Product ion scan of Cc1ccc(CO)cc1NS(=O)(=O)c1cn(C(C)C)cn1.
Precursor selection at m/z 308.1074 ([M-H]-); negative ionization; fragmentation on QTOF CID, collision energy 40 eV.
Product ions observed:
{"mz": [190.036, 173.039, 109.077], "height": [6, 58, 100]}
CCS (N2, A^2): 176.1
